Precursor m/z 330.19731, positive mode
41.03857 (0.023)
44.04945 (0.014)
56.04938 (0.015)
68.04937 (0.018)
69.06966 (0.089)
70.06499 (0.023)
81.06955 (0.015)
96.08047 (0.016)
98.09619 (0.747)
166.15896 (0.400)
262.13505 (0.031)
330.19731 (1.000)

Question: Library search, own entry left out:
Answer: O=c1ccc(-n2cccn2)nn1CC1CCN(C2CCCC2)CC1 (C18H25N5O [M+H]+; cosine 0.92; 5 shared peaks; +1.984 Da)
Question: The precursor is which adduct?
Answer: [M+H]+
Question: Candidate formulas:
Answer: C19H24FN3O (-0.9 ppm), C22H23N3 (+2.5 ppm), C12H21F2N9 (+3.8 ppm), C16H25F2N3O2 (-4.4 ppm), C14H27N5O2S (+4.5 ppm); 11 CHNOPSFCl formulas within 5 ppm
Question: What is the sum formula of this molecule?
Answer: C19H24FN3O
Question: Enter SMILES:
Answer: O=c1c2ccc(F)cc2ncn1CC1CCN(C2CCCC2)CC1
Question: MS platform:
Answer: Orbitrap ID-X, MSn scans merged into one pseudo-MS2
Question: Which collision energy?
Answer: stepped or merged NCE 15/20/40/45/60
